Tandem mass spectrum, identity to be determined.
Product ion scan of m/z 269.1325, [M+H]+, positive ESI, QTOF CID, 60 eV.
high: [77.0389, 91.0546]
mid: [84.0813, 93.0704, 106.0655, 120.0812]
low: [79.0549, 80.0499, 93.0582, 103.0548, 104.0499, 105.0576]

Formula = C13H20N2O2S
Smiles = Cc1cc(C)cc(NS(=O)(=O)N2CCCCC2)c1
